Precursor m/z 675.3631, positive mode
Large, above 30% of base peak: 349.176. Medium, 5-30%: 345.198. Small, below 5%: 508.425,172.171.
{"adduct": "[2M+Na]+", "neutral_mass": "326.1855", "formula": "C17H22N6O", "precursor_ion": "C34H44N12NaO2+", "fragments": "349.176 C17H22N6NaO+", "groups": "tertiary amine, benzene ring, piperidine", "smiles": "CCCn1nnnc1CN1CCCC(c2nc3ccccc3o2)C1", "instrument": "Bruker timsTOF Pro 2", "collision_energy": "20 eV", "ccs": "244.4"}
